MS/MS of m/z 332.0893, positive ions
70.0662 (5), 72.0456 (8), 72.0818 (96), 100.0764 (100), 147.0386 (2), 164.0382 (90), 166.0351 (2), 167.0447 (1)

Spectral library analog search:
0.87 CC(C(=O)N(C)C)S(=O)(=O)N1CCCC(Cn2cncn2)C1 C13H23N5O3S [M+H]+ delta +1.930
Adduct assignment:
[M+H]+
Formula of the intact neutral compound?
C10H16F3N3O4S
Annotate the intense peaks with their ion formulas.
164.0382 C5H10NO3S+, 100.0764 C5H10NO+, 72.0818 C4H10N+, 72.0456 C3H6NO+, 70.0662 C4H8N+
Functional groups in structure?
amide; lactam; sulfonamide; trifluoromethyl
SMILES:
CC(C(=O)N(C)C)S(=O)(=O)N1CC(=O)N(CC(F)(F)F)C1
MS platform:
Bruker timsTOF Pro 2
Collision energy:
40 eV
CCS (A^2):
159.2
